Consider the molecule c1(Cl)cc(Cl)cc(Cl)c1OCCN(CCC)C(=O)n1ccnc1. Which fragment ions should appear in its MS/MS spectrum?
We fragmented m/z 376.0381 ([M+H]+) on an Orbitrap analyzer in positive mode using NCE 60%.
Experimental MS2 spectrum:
high: [70.0286 70.0650]
mid: [41.0386 42.0338 43.0542 56.0494 57.0572 161.9635 166.9220 194.9169 196.9326]
low: [44.0494 53.0021 60.0443 85.0885 98.0600 158.9765 174.9714 179.9301 222.9483]
